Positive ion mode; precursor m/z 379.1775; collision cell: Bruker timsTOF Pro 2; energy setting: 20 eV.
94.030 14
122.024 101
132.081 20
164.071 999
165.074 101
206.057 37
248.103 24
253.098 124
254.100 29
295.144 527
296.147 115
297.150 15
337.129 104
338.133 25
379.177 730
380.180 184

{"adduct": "[M+H]+", "neutral_mass": "378.1692", "candidate_formulas": "C21H22N4O3 (+2.7 ppm), C13H27ClN8OS (-3.9 ppm), C14H30F3N2O2PS (-4.1 ppm), C12H29F2N4O3PS (+9.6 ppm); 85 CHNOPSFCl formulas within 10 ppm", "formula": "C21H22N4O3", "precursor_ion": "C21H23N4O3+", "fragments": "337.129 C18H17N4O3+, 295.144 C18H19N2O2+, 253.098 C15H13N2O2+, 164.071 C9H10NO2+, 122.024 C6H4NO2+", "neutral_losses": "C3H6 (propene) to 337.129", "smiles": "Cc1nnc(C2Cc3ccccc3CN2C(=O)c2cncc(OC(C)C)c2)o1", "name": "3-(5-methyl-1,3,4-oxadiazol-2-yl)-2-[5-(propan-2-yloxy)pyridine-3-carbonyl]-1,2,3,4-tetrahydroisoquinoline"}
